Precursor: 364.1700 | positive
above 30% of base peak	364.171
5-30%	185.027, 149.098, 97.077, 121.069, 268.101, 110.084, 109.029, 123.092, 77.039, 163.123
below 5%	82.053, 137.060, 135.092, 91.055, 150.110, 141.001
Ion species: [M+H]+
Formula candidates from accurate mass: C15H26FN3O4S (-0.2 ppm), C26H21NO (+1.1 ppm), C18H25N3O3S (+2.9 ppm), C9H24F2N7O4P (+8.8 ppm); 62 CHNOPSFCl formulas within 10 ppm
So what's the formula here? C18H25N3O3S
Loss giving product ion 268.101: C5H8N2
Notable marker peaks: 77.039 = phenyl
Please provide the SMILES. CCOc1ccc(S(=O)(=O)N2CCCCC2c2nccn2CC)cc1
Which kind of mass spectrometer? Bruker timsTOF Pro 2
Collision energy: stepped 20/40/60 eV
CCS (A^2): 186.8
